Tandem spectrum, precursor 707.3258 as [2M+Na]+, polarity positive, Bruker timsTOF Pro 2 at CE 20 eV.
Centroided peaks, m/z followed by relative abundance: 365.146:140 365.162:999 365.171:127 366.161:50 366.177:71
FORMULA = C18H22N4O3
